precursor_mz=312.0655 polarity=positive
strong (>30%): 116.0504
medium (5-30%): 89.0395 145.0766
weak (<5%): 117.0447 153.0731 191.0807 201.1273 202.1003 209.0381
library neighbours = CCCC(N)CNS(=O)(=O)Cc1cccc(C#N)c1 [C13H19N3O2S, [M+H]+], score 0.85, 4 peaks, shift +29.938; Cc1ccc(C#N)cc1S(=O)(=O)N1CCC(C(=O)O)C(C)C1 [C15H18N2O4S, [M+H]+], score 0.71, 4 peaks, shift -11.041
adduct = [M+H]+
candidate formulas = C12H10F5NO3 (+0.4 ppm), C12H13N3O5S (+2.0 ppm), C14H14ClNO5 (+7.0 ppm), C12H14ClN5OS (-8.2 ppm); 65 CHNOPSFCl formulas within 10 ppm
formula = C12H13N3O5S
smiles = N#Cc1ccc(CS(=O)(=O)NCC(=O)NCC(=O)O)cc1
instrument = Bruker timsTOF Pro 2
collision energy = stepped 20/40/60 eV
ccs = 179.8
